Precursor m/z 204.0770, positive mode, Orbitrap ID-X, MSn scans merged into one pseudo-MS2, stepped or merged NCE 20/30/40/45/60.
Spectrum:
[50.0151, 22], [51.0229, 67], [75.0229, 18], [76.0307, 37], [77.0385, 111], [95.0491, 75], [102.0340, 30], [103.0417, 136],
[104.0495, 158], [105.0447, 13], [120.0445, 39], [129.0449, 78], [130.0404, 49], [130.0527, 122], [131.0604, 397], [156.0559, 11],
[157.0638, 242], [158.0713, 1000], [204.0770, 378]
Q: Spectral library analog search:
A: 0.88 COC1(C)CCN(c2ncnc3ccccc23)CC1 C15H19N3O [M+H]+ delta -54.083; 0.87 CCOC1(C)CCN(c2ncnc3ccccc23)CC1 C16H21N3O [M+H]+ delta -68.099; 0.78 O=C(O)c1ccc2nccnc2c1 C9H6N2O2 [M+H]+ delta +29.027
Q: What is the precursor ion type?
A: [M+H]+
Q: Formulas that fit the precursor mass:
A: C10H9N3O2 (+1.2 ppm), C5H12F3N3S (-3.3 ppm), C7H13ClF3N (+4.2 ppm), C7H10FN3O3 (-4.4 ppm)
Q: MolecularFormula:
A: C10H9N3O2
Q: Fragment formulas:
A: 158.0713 C9H8N3+; 157.0638 C9H7N3+; 131.0604 C8H7N2+; 130.0527 C8H6N2+; 77.0385 C6H5+
Q: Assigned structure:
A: O=C(O)CNc1ncnc2ccccc12
